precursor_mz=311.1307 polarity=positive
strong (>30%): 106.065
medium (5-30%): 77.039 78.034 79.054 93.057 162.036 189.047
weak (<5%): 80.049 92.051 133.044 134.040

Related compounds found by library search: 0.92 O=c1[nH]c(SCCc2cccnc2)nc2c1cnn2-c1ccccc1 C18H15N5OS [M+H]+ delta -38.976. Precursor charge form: [M+H]+. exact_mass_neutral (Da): 310.1230. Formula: C17H15FN4O. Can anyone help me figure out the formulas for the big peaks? 189.047 C10H6FN2O+; 106.065 C7H8N+; 79.054 C6H7+; 78.034 C5H4N+; 77.039 C6H5+. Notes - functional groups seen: amide; benzene ring; pyridine; pyrazole; aryl fluoride. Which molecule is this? 3-(2-fluorophenyl)-N-[2-(pyridin-3-yl)ethyl]-1H-pyrazole-4-carboxamide. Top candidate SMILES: O=C(NCCc1cccnc1)c1c[nH]nc1-c1ccccc1F. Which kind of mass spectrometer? Bruker timsTOF Pro 2. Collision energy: 60 eV. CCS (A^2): 167.7.
